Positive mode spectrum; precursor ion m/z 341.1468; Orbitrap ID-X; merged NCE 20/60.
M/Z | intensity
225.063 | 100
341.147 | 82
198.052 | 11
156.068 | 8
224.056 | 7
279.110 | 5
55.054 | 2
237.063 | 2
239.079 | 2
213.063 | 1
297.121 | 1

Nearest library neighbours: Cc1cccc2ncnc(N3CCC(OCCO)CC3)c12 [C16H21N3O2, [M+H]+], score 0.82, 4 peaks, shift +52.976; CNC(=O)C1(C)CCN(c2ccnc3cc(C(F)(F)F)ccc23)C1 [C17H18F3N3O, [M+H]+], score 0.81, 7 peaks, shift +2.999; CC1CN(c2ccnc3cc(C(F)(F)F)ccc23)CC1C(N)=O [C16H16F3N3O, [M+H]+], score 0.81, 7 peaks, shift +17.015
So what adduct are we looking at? [M+H]+
Enter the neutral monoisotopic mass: 340.1399
Deduce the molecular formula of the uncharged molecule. C17H19F3N2O2
Can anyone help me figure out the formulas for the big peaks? 279.110 C15H14F3N2+, 225.063 C11H8F3N2+, 224.056 C11H7F3N2+, 198.052 C10H7F3N+, 156.068 C10H8N2+
What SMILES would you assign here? OCCOC1CCN(c2ccnc3cc(C(F)(F)F)ccc23)CC1
